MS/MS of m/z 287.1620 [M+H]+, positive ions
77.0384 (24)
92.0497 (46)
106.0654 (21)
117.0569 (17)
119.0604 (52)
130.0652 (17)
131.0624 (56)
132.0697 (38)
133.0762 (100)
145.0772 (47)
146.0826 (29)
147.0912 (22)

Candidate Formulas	C16H21F3O (+1.0 ppm), C14H18N6O (+1.8 ppm), C18H22O3 (-7.6 ppm); 20 CHNOPSFCl formulas within 10 ppm
Formula	C14H18N6O
Fragments	145.0772 C9H9N2+; 133.0762 C8H9N2+; 119.0604 C7H7N2+
Rdbe	9
Smiles	CC1CCN(C)c2ccccc2N1C(=O)Cn1cnnn1
Instrument	Bruker timsTOF Pro 2
Collision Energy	60 eV
Ccs	160.6
